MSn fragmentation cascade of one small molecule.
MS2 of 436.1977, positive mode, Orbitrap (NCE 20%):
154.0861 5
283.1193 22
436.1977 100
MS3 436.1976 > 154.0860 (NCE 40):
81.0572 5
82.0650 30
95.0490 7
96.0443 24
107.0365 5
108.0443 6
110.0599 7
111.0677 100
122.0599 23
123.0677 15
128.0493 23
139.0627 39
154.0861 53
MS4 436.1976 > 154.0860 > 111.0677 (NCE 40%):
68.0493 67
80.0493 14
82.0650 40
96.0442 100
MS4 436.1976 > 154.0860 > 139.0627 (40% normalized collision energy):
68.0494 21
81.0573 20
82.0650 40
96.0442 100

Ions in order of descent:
C23H26N5O4+ -(C15H14N4O2)-> C8H12NO2+ -(C2H3O)-> C6H9NO+
C23H26N5O4+ -(C15H14N4O2)-> C8H12NO2+ -(CH3)-> C7H9NO2+
Adduct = [M+H]+
Formula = C23H25N5O4
Smiles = c1c(NC(=O)Nc2cccc(-c3ccc(N4CCOCC4)nn3)c2)cc(OC)cc1OC
Name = 3-(3,5-DIMETHOXYPHENYL)-1-{3-[6-(MORPHOLIN-4-YL)PYRIDAZIN-3-YL]PHENYL}UREA
